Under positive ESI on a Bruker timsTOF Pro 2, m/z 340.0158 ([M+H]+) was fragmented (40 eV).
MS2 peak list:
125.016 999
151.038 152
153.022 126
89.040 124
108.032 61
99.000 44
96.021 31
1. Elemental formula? C13H10ClN3O4S
2. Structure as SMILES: Cc1ccc(Cl)c(S(=O)(=O)Nc2nnc(-c3ccco3)o2)c1
3. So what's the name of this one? 2-chloro-N-[5-(furan-2-yl)-1,3,4-oxadiazol-2-yl]-5-methylbenzene-1-sulfonamide
